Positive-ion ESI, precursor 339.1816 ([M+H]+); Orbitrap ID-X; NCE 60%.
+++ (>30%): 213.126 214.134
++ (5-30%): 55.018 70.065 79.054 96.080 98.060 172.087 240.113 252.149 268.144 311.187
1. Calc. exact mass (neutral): 338.1743
2. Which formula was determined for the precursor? C19H23N4O2+
3. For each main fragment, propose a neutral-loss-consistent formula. 252.149 C16H18N3+; 240.113 C14H14N3O+; 214.134 C13H16N3+; 213.126 C13H15N3+; 172.087 C10H10N3+; 98.060 C5H8NO+; 79.054 C6H7+; 55.018 C3H3O+
4. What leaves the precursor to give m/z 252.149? C3H5NO2
5. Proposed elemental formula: C19H22N4O2
6. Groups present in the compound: amide; lactam; benzene ring; imidazole
7. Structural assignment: O=C1CCCC(C(=O)Nc2ccc(-c3ncc4n3CCCC4)cc2)N1
